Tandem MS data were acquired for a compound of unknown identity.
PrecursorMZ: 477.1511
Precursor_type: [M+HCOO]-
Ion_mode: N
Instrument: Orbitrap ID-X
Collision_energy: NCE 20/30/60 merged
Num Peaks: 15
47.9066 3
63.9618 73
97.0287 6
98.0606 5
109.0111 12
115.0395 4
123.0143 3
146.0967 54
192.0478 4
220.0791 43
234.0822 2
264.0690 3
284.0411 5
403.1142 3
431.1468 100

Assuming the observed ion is [M+HCOO]-, M is 477.1511 - 44.9982 = 432.1529 Da.
Mass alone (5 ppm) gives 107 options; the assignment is C22H28N2O3S2, error -2.9 ppm, RDBE 10.
Fragment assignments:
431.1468 C22H27N2O3S2-, loss of formic acid from the adduct (CH2O2)
284.0411 C12H14NO3S2-, loss of C11H15NO2
220.0791 C12H14NOS-, loss of C11H15NO4S
146.0967 C10H12N-, loss of C13H17NO5S2
109.0111 C6H5S-, loss of C17H24N2O5S
98.0606 C5H8NO-, loss of C18H21NO4S2
63.9618 O2S-, loss of C23H29N2O3S
The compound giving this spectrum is 5-CYCLOBUTANECARBONYL-N-[1-(4-ETHYLPHENYL)ETHYL]-4H,5H,6H,7H-THIENO[3,2-C]PYRIDINE-2-SULFONAMIDE, C22H28N2O3S2, SMILES CCc1ccc(C(C)NS(=O)(=O)c2cc3c(s2)CCN(C(=O)C2CCC2)C3)cc1.
